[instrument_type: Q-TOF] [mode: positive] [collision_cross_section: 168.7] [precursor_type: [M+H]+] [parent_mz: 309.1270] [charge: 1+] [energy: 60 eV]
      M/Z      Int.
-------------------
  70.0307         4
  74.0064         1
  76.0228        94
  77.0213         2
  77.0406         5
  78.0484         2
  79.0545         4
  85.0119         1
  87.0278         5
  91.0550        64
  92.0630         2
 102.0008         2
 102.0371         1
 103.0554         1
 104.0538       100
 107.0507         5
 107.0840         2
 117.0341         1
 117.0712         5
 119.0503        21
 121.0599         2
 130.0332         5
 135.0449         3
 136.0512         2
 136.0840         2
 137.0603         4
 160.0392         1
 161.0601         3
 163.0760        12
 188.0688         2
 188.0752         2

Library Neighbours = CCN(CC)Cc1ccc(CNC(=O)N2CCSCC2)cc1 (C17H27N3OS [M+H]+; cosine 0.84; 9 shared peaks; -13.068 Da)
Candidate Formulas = C15H20N2O3S (+0.8 ppm), C8H20N8OS2 (-1.4 ppm), C13H22FO5P (+2.7 ppm), C11H19F2N4O2P (-5.3 ppm); 42 CHNOPSFCl formulas within 10 ppm
Formula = C15H20N2O3S
Diagnostic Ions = 107.0507 = hydroxybenzyl, 91.0550 = benzyl/tropylium
Groups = urea, thioether, benzene ring
Smiles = c1(CCNC(=O)N2CCSCC2)ccc2c(c1)OCCO2
Name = N-[2-(2,3-dihydro-1,4-benzodioxin-6-yl)ethyl]thiomorpholine-4-carboxamide
